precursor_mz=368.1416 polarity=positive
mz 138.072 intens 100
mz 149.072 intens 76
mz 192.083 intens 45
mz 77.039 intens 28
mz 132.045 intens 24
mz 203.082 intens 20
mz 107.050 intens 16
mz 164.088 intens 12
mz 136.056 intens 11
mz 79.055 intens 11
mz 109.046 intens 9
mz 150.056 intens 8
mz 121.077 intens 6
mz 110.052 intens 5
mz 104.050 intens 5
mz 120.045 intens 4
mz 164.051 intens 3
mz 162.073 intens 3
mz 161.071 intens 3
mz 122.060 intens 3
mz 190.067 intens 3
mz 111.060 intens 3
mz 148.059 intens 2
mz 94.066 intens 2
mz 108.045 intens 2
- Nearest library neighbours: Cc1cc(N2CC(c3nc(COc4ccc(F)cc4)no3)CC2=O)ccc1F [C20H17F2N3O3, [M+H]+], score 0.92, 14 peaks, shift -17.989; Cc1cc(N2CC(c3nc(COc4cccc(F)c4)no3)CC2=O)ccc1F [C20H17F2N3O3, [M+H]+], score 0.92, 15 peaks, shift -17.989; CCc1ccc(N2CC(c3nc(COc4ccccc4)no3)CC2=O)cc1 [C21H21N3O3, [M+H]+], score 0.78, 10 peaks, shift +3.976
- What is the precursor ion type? [M+H]+
- Which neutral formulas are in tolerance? C20H18FN3O3 (+3.0 ppm), C14H20F3N3O5 (-3.2 ppm), C14H23F2N3O4S (-9.3 ppm); 90 CHNOPSFCl formulas within 10 ppm
- What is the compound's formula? C20H18FN3O3
- Major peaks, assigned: 192.083 C11H11FNO+, 164.088 C10H11FN+, 164.051 C9H7FNO+, 138.072 C8H9FN+, 136.056 C8H7FN+, 132.045 C8H6NO+, 110.052 C7H7F+, 109.046 C7H6F+
- Any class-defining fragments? 109.046 = fluorobenzyl
- SMILES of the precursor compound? Cc1cc(N2CC(c3nc(COc4ccccc4)no3)CC2=O)ccc1F
- Which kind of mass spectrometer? Bruker timsTOF Pro 2
- Collision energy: 40 eV
- Collision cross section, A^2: 181.7
